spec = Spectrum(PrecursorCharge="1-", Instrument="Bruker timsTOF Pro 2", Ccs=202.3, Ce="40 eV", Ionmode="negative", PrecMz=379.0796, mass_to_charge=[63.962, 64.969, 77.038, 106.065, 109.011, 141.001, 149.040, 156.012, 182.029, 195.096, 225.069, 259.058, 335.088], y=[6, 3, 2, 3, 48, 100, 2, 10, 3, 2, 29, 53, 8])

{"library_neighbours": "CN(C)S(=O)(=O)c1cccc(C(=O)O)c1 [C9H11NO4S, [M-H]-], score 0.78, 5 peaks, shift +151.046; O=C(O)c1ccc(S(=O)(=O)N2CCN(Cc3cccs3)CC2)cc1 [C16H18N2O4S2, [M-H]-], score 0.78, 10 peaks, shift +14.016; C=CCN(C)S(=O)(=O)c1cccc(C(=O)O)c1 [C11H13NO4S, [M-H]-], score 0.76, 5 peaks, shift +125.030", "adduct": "[M-H]-", "candidate_formulas": "C15H14F2N6O2S (+0.5 ppm), C17H20N2O4S2 (+1.1 ppm), C22H18Cl2N2 (+5.7 ppm); 174 CHNOPSFCl formulas within 10 ppm", "formula": "C17H20N2O4S2", "fragments": "259.058 C10H15N2O2S2-; 225.069 C10H13N2O2S-; 156.012 C6H6NO2S-; 141.001 C6H5O2S-; 109.011 C6H5S-", "smiles": "Cc1sc(C(=O)O)cc1CN1CCN(S(=O)(=O)c2ccccc2)CC1"}
